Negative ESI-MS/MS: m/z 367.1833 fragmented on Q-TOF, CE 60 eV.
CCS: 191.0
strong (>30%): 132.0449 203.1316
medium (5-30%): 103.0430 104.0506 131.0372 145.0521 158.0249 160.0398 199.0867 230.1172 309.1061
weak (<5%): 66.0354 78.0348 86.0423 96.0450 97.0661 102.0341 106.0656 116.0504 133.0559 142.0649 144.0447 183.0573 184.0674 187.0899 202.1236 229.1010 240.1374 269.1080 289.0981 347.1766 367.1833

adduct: [M-H]-
formula: C19H26F2N2O3
groups: amide; benzene ring
smiles: CC(C)(C)CC(=O)Nc1ccc(CC(=O)N2CCOCC(F)(F)C2)cc1
